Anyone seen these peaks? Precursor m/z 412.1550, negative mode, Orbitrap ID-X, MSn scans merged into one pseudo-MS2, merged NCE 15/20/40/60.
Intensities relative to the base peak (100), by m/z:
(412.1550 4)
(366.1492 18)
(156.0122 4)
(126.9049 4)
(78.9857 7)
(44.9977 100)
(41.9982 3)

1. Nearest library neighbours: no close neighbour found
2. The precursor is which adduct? [M+HCOO]-
3. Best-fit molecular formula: C17H25N3O4S
4. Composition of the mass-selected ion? C18H26N3O6S-
5. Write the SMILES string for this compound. CC(C)CNC(=O)C1CCN(C(=O)c2ccc(S(C)(=O)=O)nc2)CC1
